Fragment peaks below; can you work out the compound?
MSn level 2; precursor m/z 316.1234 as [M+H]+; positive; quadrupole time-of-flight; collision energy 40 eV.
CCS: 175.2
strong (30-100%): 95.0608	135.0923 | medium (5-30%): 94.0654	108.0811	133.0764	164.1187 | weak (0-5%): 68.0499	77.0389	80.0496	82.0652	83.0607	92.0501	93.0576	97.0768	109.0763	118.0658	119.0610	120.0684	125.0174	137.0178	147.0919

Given [M+H]+, one obtains M = 316.1234 - 1.0073 = 315.1161 Da.
10 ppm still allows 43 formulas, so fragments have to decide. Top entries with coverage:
C12H18FN5O2S -1.3 ppm, 100%
C15H17N5OS +2.4 ppm, 100%
C13H22N3O2PS -2.9 ppm, 100%
C12H21N5OS2 -8.3 ppm, 100%
No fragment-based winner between C15H17N5OS and C12H21N5OS2; C15H17N5OS is assigned (+2.4 ppm, RDBE 10).
Going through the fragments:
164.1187 C9H14N3+, loss of C6H4N2OS
135.0923 C8H11N2+, loss of C7H7N3OS
133.0764 C8H9N2+, loss of C7H9N3OS
95.0608 C5H7N2+, loss of C10H11N3OS
94.0654 C6H8N+, loss of C9H10N4OS
Substructure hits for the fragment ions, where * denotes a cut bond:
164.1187 *CN1CCCC1c1cnn(C)c1
135.0923 *CCCC(*)c1cnn(C)c1
133.0764 *CCCC(*)c1cnn(C)c1
95.0608 *C(*)c1cnn(C)c1
Result: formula C15H17N5OS, SMILES Cn1cc(C2CCCN2Cc2nc(-c3ccsc3)no2)cn1
Chiral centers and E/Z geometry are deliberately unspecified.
